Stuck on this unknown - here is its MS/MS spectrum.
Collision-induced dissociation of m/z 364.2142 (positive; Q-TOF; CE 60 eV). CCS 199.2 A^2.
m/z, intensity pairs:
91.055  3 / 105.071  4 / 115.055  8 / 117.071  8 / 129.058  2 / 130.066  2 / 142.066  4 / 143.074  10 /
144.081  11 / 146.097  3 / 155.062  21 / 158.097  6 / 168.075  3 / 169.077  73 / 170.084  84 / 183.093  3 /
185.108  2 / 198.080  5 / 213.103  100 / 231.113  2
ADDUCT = [M+H]+
FORMULA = C21H25N5O
SMILES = Cc1cc(C)cc(-n2nc(C(=O)N3CCCCC3c3cn[nH]c3)cc2C)c1
NAME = 1-[1-(3,5-dimethylphenyl)-5-methyl-1H-pyrazole-3-carbonyl]-2-(1H-pyrazol-4-yl)piperidine
